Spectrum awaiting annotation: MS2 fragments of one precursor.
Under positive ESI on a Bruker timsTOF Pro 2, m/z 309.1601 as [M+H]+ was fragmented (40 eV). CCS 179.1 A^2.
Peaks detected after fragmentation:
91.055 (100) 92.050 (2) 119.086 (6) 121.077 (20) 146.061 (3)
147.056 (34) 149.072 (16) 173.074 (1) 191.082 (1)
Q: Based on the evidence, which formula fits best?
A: C19H20N2O2
Q: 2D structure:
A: CCC(CC(=O)Nc1ccc2c(c1)CC(=O)N2)c1ccccc1
